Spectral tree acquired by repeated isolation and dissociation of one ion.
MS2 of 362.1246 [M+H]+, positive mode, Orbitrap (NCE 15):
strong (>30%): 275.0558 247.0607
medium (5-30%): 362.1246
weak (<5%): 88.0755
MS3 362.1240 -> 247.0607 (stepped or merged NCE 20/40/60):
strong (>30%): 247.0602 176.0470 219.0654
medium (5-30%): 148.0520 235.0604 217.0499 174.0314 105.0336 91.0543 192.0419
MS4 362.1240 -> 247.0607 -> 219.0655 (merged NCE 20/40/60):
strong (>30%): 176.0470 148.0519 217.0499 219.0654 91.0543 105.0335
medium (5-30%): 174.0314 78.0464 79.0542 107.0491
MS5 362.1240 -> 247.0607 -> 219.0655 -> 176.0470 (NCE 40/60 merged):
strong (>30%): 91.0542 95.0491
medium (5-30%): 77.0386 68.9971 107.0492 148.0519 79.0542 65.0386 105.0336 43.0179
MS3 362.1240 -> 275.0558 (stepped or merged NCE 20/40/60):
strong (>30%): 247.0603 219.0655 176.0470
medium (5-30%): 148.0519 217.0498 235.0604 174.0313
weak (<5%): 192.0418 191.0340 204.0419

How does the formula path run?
C18H20NO7+ -(C5H9NO2)-> C13H11O5+ -(CO)-> C12H11O4+ -(C2H3O)-> C10H8O3+
C18H20NO7+ -(C4H9NO)-> C14H11O6+
Q: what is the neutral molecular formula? C18H19NO7
Q: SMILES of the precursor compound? COc1cc2c(C)c(CC(=O)N3CCOCC3)c(=O)oc2c(C=O)c1O
